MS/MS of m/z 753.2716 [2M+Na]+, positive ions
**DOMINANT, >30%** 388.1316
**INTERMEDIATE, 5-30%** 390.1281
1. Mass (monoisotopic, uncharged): 365.1409
2. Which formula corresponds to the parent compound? C17H23N3O4S
3. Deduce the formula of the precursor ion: C34H46N6NaO8S2+
4. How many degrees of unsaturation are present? 8
5. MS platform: Bruker timsTOF Pro 2
6. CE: 40 eV
7. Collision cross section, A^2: 255.4
